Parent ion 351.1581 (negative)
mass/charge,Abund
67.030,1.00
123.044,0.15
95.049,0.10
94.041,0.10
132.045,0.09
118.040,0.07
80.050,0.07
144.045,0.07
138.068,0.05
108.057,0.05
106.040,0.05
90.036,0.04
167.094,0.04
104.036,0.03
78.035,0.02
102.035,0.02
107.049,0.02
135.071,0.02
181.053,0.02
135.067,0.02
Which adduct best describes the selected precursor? [M-H]-. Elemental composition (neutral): C18H20N6O2. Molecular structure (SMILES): COC1CN(C(=O)c2ccccc2Cn2cccn2)CC1c1c[nH]nn1. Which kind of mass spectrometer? Bruker timsTOF Pro 2. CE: 60 eV. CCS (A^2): 183.3.
